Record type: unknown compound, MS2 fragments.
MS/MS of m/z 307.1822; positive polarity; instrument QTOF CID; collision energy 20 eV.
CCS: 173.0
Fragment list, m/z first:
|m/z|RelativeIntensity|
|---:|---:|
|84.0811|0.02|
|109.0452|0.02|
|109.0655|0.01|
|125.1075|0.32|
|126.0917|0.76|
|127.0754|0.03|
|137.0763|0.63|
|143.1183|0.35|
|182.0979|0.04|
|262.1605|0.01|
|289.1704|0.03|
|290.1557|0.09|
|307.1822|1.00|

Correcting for [M+H]+, the parent compound comes out at 307.1822 - 1.0073 = 306.1749 Da.
Even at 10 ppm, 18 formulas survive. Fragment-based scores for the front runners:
C17H23FN2O2 +1.9 ppm, 100%
C14H24F2N2O3 -1.9 ppm, 68%
C20H22N2O +5.6 ppm, 69%
C10H20F2N8O +6.9 ppm, 95%
C12H26N4O3S +7.7 ppm, 68%
Highest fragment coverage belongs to C17H23FN2O2, which deviates by +1.9 ppm and has RDBE 7.
Candidate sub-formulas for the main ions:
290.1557 C17H21FNO2+, loss of ammonia (H3N)
289.1704 C17H22FN2O+, loss of water (H2O)
182.0979 C10H13FNO+, loss of C7H11NO
143.1183 C7H15N2O+, loss of C10H9FO
137.0763 C9H10F+, loss of C8H14N2O2
126.0917 C7H12NO+, loss of C10H12FNO
125.1075 C7H13N2+, loss of C10H11FO2
Spectrum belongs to N-(2,2-dimethyl-6-oxopiperidin-3-yl)-2-(3-fluorophenyl)-2-methylpropanamide (C17H23FN2O2); structure given as CC(C)(C(=O)NC1CCC(=O)NC1(C)C)c1cccc(F)c1.
